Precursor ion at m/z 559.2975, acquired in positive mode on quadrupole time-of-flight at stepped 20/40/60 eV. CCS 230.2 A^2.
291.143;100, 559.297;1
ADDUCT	[2M+Na]+
NEUTRAL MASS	268.1535
FORMULA	C12H20N4O3
